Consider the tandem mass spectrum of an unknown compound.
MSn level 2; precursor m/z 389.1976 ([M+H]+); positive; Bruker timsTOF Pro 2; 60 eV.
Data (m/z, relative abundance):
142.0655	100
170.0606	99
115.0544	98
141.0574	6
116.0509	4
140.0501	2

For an [M+H]+ ion, the uncharged species has mass 389.1976 - 1.0073 = 388.1903 Da.
Formula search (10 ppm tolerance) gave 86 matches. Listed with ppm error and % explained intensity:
C23H24N4O2 +1.0 ppm, 99%
C20H25FN4O3 -1.9 ppm, 100%
C21H29N2O3P -3.2 ppm, 100%
While C23H24N4O2 and C20H25FN4O3 explain an equal share of the peaks, the assignment goes to C23H24N4O2 (+1.0 ppm, RDBE 14).
Product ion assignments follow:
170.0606 C11H8NO+, loss of C12H17N3O
142.0655 C10H8N+, loss of C13H17N3O2
141.0574 C10H7N+, loss of C13H18N3O2
Structural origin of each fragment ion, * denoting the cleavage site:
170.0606 *C(=O)c1cccc2ccc(C)nc12
142.0655 *c1cccc2ccc(C)nc12
141.0574 *c1cccc2ccc(C)nc12
In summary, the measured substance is Cc1ccc(NC(=O)C2CCN(C(=O)c3cccc4ccc(C)nc34)CC2)nc1, of composition C23H24N4O2.
